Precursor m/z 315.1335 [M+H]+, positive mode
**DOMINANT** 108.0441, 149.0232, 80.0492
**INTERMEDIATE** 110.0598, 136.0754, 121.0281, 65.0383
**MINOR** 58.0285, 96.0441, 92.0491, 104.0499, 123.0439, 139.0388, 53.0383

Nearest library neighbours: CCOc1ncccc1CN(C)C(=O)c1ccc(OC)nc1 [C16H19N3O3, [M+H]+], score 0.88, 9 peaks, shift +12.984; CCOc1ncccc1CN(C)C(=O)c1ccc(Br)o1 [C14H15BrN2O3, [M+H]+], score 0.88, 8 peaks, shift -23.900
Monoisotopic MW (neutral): 314.1267
Which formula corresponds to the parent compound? C17H18N2O4
What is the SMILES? CCOc1ncccc1CN(C)C(=O)c1ccc2c(c1)OCO2
Which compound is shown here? N-[(2-ETHOXYPYRIDIN-3-YL)METHYL]-N-METHYL-2H-1,3-BENZODIOXOLE-5-CARBOXAMIDE
MS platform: Orbitrap ID-X
Energy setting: 60% (normalized)
